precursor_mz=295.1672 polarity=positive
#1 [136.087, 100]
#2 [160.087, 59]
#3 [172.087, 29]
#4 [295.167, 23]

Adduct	[M+H]+
Formula	C16H18N6
Fragments	172.087 C10H10N3+; 160.087 C9H10N3+; 136.087 C7H10N3+
Smiles	n1c(C)cc(NCc2nnc(-c3ccccc3)n2C)nc1C
Instrument	Orbitrap ID-X
Collision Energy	NCE 30%
